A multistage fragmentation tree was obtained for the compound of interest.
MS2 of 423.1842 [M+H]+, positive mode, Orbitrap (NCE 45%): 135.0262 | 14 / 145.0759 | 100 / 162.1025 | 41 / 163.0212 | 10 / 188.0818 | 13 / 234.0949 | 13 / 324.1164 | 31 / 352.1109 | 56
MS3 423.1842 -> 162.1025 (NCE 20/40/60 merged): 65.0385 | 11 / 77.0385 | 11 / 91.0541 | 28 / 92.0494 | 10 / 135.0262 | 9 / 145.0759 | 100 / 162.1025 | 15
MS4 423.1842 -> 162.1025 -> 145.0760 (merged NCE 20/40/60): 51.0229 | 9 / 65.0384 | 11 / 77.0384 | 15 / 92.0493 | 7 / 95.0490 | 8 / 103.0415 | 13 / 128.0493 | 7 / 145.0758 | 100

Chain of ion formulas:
C23H27N4O2S+ -(C14H15NO2S)-> C9H12N3+ -(H3N)-> C9H9N2+
Top-ranked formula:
C23H26N4O2S
Identify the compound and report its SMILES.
Cn1c(CNC(=O)C2CCc3sc(C(=O)N4CCCC4)cc3C2)nc2ccccc21
